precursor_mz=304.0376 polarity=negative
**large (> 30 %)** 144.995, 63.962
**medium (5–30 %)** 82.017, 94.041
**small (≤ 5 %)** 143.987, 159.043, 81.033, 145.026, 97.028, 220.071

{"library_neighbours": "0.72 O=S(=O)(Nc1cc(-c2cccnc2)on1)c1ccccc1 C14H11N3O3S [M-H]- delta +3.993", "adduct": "[M-H]-", "neutral_mass": "305.0446", "candidate_formulas": "C11H10F3N3O2S (+1.0 ppm), C15H12ClNO4 (-2.0 ppm), C10H9F2N3O6 (-3.5 ppm), C14H4FN7O (-4.1 ppm), C11H8ClN7O2 (+6.8 ppm); 64 CHNOPSFCl formulas within 10 ppm", "formula": "C11H10F3N3O2S", "fragments": "159.043 C8H6F3-, 143.987 C3H2N3O2S-, 63.962 O2S-", "smiles": "O=S(=O)(Cc1ccccc1C(F)(F)F)Nc1cn[nH]c1", "name": "N-(1H-pyrazol-4-yl)-1-[2-(trifluoromethyl)phenyl]methanesulfonamide", "instrument": "Bruker timsTOF Pro 2", "collision_energy": "40 eV", "ccs": "158.2"}
